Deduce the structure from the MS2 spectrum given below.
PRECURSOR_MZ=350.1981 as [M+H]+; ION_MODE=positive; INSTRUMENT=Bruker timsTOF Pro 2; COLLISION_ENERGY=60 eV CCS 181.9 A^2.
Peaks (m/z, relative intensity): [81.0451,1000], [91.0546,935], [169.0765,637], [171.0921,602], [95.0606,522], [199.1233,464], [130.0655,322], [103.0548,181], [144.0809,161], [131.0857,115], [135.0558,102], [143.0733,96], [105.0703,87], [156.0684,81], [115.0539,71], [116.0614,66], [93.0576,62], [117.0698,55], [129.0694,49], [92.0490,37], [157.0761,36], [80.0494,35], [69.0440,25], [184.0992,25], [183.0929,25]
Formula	C20H23N5O
Smiles	O=C(NCc1cccnc1)NCc1nccn1CCCc1ccccc1
